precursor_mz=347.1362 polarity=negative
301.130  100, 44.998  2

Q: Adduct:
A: [M+HCOO]-
Q: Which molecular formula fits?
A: C15H18N4O3
Q: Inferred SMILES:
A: COCCN1CC(C(=O)Nc2ccc3[nH]ncc3c2)CC1=O
Q: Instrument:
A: Orbitrap ID-X
Q: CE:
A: NCE 20
